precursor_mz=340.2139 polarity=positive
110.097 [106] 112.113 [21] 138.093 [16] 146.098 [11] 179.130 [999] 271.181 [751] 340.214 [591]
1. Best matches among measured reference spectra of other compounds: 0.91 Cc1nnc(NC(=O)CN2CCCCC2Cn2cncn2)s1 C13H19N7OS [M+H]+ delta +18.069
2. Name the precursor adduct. [M+H]+
3. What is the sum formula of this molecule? C19H25N5O
4. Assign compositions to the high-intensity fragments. 271.181 C17H23N2O+, 179.130 C9H15N4+, 110.097 C7H12N+
5. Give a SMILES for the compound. CC(C(=O)N1CCc2ccccc2C1)N1CCCC1Cn1cncn1
6. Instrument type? Bruker timsTOF Pro 2
7. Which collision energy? 20 eV
8. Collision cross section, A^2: 181.8
